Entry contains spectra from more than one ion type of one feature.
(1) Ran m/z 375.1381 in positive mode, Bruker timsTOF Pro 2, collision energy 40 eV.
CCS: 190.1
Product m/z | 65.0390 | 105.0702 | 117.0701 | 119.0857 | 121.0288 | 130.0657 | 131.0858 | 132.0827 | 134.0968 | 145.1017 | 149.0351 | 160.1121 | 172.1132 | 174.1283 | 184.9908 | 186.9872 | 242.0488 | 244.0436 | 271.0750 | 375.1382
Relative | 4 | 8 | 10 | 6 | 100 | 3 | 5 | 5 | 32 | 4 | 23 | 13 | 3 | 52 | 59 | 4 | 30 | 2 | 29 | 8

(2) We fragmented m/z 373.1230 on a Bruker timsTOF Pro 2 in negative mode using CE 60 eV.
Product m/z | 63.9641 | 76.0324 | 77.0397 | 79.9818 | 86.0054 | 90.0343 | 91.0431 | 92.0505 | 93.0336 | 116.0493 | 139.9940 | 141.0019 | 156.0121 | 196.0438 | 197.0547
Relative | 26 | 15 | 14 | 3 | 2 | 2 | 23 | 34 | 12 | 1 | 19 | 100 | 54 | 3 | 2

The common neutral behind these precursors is 374.1308 from 375.1381 as [M+H]+; 374.1303 from 373.1230 as [M-H]-.
MolecularFormula: C19H22N2O4S
Annotate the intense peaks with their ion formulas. from the [M+H]+ precursor, 242.0488 C10H12NO4S+; 184.9908 C7H5O4S+; 174.1283 C12H16N+; 134.0968 C9H12N+; 121.0288 C7H5O2+
Structure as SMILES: CC(CNS(=O)(=O)c1ccc(C(=O)O)cc1)N1CCc2ccccc2C1
